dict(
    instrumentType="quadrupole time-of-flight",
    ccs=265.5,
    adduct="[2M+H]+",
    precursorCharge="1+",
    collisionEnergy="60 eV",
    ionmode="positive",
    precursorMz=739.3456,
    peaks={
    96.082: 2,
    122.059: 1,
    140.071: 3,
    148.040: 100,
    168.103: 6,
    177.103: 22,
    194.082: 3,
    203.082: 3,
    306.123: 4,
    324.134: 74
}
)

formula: C20H23N3O4
smiles: O=C(OCC)c1c(C)[nH]c(C(=O)Nc2cccc(N3CCCC3=O)c2)c1C
